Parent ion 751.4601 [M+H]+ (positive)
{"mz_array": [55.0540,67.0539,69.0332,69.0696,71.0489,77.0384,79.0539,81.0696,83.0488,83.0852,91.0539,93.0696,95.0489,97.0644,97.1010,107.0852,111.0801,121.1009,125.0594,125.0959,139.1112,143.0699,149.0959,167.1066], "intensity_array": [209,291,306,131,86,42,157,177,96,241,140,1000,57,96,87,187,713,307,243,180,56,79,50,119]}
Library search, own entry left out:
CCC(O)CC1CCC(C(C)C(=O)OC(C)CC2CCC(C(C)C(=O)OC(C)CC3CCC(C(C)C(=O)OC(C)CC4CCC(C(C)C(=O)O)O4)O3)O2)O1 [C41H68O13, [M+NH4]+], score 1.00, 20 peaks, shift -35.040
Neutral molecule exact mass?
750.4554
Deduce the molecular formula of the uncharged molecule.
C41H66O12
How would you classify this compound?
Macrolides and analogues
What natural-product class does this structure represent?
Polyketides; Polyethers; Macrotetrolides
Tentative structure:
CCC1CC2CCC(O2)C(C)C(=O)OC(C)CC2CCC(O2)C(C)C(=O)OC(C)CC2CCC(O2)C(C)C(=O)OC(C)CC2CCC(O2)C(C)C(=O)O1
Compound:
Monactin
Reported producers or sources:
Streptomyces griseus, Streptomyces globisporus, Streptomyces araujoniae
Which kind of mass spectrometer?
Orbitrap ID-X
Which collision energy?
NCE 60
